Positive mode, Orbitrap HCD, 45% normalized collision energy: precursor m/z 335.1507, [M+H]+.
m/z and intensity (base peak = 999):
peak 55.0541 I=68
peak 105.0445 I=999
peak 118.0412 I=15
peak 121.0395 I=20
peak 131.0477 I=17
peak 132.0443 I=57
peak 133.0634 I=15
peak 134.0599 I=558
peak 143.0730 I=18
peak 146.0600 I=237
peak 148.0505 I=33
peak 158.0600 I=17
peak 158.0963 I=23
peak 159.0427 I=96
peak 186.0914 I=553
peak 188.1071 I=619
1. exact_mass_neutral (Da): 334.1430
2. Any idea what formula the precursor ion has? C19H19N4O2+
3. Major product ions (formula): 188.1071 C12H14NO+, 186.0914 C12H12NO+, 159.0427 C8H5N3O+, 146.0600 C9H8NO+, 134.0599 C8H8NO+, 132.0443 C8H6NO+, 105.0445 C6H5N2+, 55.0541 C4H7+
4. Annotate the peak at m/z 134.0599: C8H8NO+
5. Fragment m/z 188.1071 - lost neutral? C7H5N3O
6. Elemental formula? C19H18N4O2
7. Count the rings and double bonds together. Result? 13
8. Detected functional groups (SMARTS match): lactam; benzene ring; pyridine
9. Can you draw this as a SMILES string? CC(C)C(c1nc(-c2cccnc2)no1)N1Cc2ccccc2C1=O
